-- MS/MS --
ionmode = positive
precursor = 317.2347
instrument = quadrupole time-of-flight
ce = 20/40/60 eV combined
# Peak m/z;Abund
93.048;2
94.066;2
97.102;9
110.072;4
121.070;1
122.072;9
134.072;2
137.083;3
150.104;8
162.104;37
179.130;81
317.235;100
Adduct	[M+H]+
Fragments	179.130 C9H15N4+; 162.104 C9H12N3+; 150.104 C8H12N3+; 122.072 C6H8N3+; 97.102 C7H13+
Formula	C18H28N4O
Rdbe	7
Groups	amide
Smiles	CC1(CC(=O)NCc2nnc(C3CC3)n2C2CC2)CCCCC1
